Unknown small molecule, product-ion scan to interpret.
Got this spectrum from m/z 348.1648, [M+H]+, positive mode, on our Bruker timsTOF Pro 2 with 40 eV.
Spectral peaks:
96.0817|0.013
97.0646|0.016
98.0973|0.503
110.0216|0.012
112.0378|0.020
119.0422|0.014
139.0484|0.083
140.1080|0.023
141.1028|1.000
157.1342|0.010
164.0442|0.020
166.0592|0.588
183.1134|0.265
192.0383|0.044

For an [M+H]+ ion, the uncharged species has mass 348.1648 - 1.0073 = 347.1575 Da.
Elemental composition C14H20F3N5O2 (+1.8 ppm, RDBE 6), picked from 51 formulas within 10 ppm.
Candidate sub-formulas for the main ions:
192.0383 C6H5F3N3O+, loss of C8H16N2O
183.1134 C9H15N2O2+, loss of C5H6F3N3
166.0592 C5H7F3N3+, loss of C9H14N2O2
141.1028 C7H13N2O+, loss of C7H8F3N3O
98.0973 C6H12N+, loss of C8H9F3N4O2
Here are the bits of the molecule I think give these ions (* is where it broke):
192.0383 *C(=O)Nc1cnn(CC(F)(F)F)c1
183.1134 *C(=O)NCC1CCN(C(C)=O)CC1
166.0592 *Nc1cnn(CC(F)(F)F)c1
98.0973 *CC1CCN(*)CC1
Correct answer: CC(=O)N1CCC(CNC(=O)Nc2cnn(CC(F)(F)F)c2)CC1 with formula C14H20F3N5O2
